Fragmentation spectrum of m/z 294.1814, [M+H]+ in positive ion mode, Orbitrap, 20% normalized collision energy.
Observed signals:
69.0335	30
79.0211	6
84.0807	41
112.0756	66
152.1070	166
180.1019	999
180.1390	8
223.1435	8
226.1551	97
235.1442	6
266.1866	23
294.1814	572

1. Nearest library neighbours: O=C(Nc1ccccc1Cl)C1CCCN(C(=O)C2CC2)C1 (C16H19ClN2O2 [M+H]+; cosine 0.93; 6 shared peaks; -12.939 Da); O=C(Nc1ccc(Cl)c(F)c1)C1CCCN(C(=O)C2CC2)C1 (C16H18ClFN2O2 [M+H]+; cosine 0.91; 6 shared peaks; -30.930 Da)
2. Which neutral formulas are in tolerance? C15H23N3O3 (+0.6 ppm), C8H23N9OS (-1.7 ppm), C9H24N7O2P (+4.1 ppm); 6 CHNOPSFCl formulas within 5 ppm
3. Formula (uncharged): C15H23N3O3
4. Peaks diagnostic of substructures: 84.0807 = tetrahydropyridinium (piperidine type)
5. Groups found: amide, lactam, piperidine, piperazine
6. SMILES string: CC1C(=O)NCCN1C(=O)C1CCCN(C(=O)C2CC2)C1
